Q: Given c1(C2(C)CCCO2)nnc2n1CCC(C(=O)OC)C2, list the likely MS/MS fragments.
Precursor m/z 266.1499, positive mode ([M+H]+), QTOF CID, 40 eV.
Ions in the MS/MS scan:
78.0349   3; 85.0657   17; 95.0612   7; 120.0564   3; 122.0720   72; 150.0670   7; 182.0932   100
Collision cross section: 157.7
